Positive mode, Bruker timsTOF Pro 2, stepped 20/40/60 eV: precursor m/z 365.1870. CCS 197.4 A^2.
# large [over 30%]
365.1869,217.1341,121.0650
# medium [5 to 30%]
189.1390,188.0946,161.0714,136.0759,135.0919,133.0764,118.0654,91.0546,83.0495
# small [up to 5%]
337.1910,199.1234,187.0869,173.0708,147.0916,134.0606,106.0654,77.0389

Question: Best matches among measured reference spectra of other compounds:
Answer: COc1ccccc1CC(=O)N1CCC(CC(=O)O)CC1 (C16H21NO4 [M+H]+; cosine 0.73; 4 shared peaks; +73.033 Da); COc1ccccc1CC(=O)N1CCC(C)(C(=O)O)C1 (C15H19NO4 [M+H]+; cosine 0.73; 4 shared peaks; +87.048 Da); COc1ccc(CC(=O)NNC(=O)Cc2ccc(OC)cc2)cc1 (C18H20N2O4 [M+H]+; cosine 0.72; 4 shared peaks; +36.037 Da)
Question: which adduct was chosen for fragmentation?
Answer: [M+H]+
Question: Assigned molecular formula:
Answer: C22H24N2O3
Question: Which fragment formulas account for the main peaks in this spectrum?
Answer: 217.1341 C13H17N2O+, 189.1390 C12H17N2+, 136.0759 C8H10NO+, 121.0650 C8H9O+, 118.0654 C8H8N+
Question: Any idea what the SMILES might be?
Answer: COc1cccc(CC(=O)N2CCc3ccc(NC(=O)C4(C)CC4)cc32)c1
